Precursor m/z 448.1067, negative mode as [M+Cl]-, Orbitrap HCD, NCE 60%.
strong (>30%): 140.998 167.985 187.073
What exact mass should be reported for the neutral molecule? 413.1367. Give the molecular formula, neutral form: C19H20ClN7O2. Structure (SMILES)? COc1ccc(Cl)cc1NC(=O)C1CCCN(c2cc(-n3cncn3)ncn2)C1.
